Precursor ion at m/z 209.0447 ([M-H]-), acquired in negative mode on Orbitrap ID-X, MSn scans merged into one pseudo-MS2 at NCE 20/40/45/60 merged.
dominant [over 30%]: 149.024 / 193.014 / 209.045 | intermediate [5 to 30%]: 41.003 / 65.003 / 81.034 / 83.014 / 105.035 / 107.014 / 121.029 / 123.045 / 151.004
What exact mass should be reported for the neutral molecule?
210.0528
Ion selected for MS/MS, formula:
C10H9O5-
Product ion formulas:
193.014 C9H5O5-, 151.004 C7H3O4-, 149.024 C8H5O3-
Peak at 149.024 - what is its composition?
C8H5O3-
How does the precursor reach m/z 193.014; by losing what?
CH4
Which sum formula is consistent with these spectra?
C10H10O5
Index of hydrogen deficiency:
6
Into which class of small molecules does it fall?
Organic oxygen compounds > Organooxygen compounds > Carbonyl compounds
NPClassifier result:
Polyketides / Phloroglucinols
Groups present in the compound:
ketone, phenol, benzene ring
Translate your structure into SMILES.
CC(=O)c1c(O)cc(O)c(C(C)=O)c1O
Identify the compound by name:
2,4-Diacetylphloroglucinol
